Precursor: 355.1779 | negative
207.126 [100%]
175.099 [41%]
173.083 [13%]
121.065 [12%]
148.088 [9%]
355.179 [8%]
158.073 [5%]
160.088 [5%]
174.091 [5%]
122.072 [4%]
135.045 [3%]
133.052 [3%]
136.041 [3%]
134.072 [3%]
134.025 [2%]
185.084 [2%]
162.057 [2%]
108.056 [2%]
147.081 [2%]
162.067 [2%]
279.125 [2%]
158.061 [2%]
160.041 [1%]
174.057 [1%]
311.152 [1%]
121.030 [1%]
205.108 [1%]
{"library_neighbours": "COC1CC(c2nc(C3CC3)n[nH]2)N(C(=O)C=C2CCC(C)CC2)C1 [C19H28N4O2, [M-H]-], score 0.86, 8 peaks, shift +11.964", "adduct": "[M-H]-", "candidate_formulas": "C19H24N4O3 (+0.9 ppm), C14H27F3N4OS (-1.7 ppm), C17H29N2O4P (-3.7 ppm), C16H30F2O4S (+5.3 ppm), C17H31F3S2 (+9.1 ppm); 52 CHNOPSFCl formulas within 10 ppm", "formula": "C19H24N4O3", "fragments": "207.126 C10H15N4O-; 175.099 C9H11N4-; 173.083 C9H9N4-; 148.088 C8H10N3-; 121.065 C8H9O-", "smiles": "COC1CC(c2nc(C3CC3)n[nH]2)N(Cc2cccc3c2OCCO3)C1", "instrument": "Bruker timsTOF Pro 2", "collision_energy": "40 eV", "ccs": "186.0"}
